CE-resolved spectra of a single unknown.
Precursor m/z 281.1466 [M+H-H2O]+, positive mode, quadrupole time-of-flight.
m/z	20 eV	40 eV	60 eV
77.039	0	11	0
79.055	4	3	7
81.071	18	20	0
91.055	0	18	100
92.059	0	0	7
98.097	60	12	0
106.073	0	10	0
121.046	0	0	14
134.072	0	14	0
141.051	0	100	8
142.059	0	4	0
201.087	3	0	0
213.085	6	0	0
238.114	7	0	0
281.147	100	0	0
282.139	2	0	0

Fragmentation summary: 141.051 C8H7F2+, 98.097 C6H12N+, 81.071 C6H9+, 77.039 C6H5+. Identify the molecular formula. C15H20F2N2O2. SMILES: O=C(NCc1ccc(C(F)F)cc1)NCC1CCC(O)C1.
